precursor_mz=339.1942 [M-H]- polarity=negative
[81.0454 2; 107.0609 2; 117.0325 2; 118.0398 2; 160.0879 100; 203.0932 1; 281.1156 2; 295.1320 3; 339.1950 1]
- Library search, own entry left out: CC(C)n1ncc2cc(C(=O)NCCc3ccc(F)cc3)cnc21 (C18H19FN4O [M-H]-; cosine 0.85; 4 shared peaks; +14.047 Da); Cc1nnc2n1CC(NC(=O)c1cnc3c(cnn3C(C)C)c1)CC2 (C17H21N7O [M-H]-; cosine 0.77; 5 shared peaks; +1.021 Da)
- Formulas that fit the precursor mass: C10H26ClFN10 (+0.1 ppm), C18H24N6O (+0.9 ppm), C17H28F4O2 (-3.1 ppm), C15H28N6OS (-9.0 ppm); 34 CHNOPSFCl formulas within 10 ppm
- So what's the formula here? C18H24N6O
- Which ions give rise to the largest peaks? 160.0879 C9H10N3-
- What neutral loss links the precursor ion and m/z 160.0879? C9H13N3O
- Groups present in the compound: amide, pyridine, pyrazole
- SMILES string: c1c(C(NC(=O)c2cnc3c(cnn3C(C)C)c2)C(C)C)cnn1C
- Instrument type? Bruker timsTOF Pro 2
- Which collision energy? 40 eV
- Collision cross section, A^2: 194.8
